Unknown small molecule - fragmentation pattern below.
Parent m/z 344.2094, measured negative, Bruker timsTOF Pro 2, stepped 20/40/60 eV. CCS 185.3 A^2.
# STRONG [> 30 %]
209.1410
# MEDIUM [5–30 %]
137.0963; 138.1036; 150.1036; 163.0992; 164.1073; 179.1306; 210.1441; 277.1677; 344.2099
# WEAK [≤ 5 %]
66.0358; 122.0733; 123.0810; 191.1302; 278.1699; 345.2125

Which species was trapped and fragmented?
[M-H]-
Mass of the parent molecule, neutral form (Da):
345.2165
Formula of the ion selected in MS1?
C18H26N5O2-
Assign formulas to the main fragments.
277.1677 C14H21N4O2-; 209.1410 C10H17N4O-; 179.1306 C9H15N4-; 164.1073 C10H14NO-; 163.0992 C8H11N4-
Ion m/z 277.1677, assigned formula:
C14H21N4O2-
To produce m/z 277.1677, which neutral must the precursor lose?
C4H5N
What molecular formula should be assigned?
C18H27N5O2
Index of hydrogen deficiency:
8
What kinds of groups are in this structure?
amide, morpholine
Give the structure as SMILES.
c1cccn1C(C)CC(=O)N1CCOC(c2nc(C(C)(C)C)n[nH]2)C1
